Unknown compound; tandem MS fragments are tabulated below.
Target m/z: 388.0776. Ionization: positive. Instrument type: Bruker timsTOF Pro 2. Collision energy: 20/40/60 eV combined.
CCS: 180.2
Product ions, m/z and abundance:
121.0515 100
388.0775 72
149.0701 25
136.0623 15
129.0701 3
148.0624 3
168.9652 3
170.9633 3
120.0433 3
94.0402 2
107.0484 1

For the [M+H]+ case the neutral comes to 388.0776 - 1.0073 = 387.0703 Da.
Elemental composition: C17H18BrN5O, +2.2 ppm, RDBE 11.
Formulas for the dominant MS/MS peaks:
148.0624 C6H6N5+, loss of C11H13BrO
136.0623 C5H6N5+, loss of C12H13BrO
129.0701 C10H9+, loss of C7H10BrN5O
121.0515 C5H5N4+, loss of C12H14BrNO
Candidate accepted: Brc1cccc(C2(CNc3ccc4nncn4n3)CCOCC2)c1, C17H18BrN5O.
